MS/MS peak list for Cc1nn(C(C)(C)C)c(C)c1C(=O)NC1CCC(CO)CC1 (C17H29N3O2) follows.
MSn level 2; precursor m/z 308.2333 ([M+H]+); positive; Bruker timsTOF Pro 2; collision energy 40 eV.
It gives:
252.171,95|140.082,41|123.056,100|112.112,3|97.076,85|95.086,26|93.070,2|67.055,3
CCS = 187.9
